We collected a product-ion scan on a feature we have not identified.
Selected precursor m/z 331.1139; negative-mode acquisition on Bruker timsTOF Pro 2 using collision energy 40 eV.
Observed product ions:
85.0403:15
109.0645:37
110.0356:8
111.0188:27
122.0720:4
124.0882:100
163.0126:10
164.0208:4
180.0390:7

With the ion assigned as [M-H]-, the free molecule has mass 331.1139 + 1.0073 = 332.1212.
73 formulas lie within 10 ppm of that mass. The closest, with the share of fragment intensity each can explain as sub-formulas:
C12H15F3N6O2 +1.0 ppm, 100%
C13H20N2O8 -2.4 ppm, 100%
C10H20N8OS2 +3.1 ppm, 100%
The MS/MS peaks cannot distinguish C12H15F3N6O2 from C13H20N2O8. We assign C12H15F3N6O2 (+1.0 ppm error, RDBE 7).
Assign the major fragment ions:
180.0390 C5H5F3N3O-, loss of C7H9N3O
163.0126 C5H2F3N2O-, loss of C7H12N4O
124.0882 C6H10N3-, loss of C6H4F3N3O2
122.0720 C6H8N3-, loss of C6H6F3N3O2
111.0188 C2H2F3N2-, loss of C10H12N4O2
110.0356 C4H4N3O-, loss of C8H10F3N3O
85.0403 C3H5N2O-, loss of C9H9F3N4O
Our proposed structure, CCc1cc(NC(=O)NC(C)c2nc(C(F)(F)F)no2)n(C)n1, matches the formula C12H15F3N6O2.
